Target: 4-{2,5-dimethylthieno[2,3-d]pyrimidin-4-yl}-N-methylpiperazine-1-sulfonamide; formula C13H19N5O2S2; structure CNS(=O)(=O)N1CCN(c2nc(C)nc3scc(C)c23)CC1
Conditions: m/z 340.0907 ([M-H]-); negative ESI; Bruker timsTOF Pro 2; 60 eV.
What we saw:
Peak m/z | rel. int.
:-: | :-:
178.0443 | 100
93.9972 | 20
64.9701 | 8
137.0172 | 6
204.0569 | 6
176.0350 | 4
177.0472 | 3
163.0330 | 2
183.0114 | 2
162.0096 | 2
135.0238 | 2
163.0305 | 2
CCS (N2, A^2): 183.2
